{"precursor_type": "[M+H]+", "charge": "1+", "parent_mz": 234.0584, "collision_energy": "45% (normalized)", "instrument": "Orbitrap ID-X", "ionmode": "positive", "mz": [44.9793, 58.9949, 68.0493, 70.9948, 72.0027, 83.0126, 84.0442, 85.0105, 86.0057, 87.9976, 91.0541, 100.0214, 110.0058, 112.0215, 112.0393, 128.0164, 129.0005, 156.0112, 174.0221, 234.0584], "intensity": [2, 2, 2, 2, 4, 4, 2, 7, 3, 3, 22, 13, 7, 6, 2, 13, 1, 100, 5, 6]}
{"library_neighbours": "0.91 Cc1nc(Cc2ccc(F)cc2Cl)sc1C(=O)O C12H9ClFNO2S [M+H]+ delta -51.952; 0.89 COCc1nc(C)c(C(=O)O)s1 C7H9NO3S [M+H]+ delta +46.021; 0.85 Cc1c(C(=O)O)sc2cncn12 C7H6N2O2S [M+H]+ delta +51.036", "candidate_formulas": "C12H11NO2S (+0.3 ppm), C10H5F2N5 (-0.8 ppm), C7H14F3NS2 (-3.7 ppm), C9H12FNO3S (-4.6 ppm); 7 CHNOPSFCl formulas within 5 ppm", "formula": "C12H11NO2S", "rdbe": "8", "smiles": "Cc1nc(Cc2ccccc2)sc1C(=O)O"}
